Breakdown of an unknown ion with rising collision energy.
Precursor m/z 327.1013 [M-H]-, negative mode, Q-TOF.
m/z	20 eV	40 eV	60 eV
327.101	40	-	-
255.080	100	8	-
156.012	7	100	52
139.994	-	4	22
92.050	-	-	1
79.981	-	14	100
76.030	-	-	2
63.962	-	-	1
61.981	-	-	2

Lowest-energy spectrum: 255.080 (C11H15N2O3S-) on top. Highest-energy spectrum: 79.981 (H2NO2S-) on top.
- Chemical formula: C14H20N2O5S
- Name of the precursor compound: 3-[N-(2-methylpropyl)-1-(4-sulfamoylphenyl)formamido]propanoic acid
- SMILES: CC(C)CN(CCC(=O)O)C(=O)c1ccc(S(N)(=O)=O)cc1
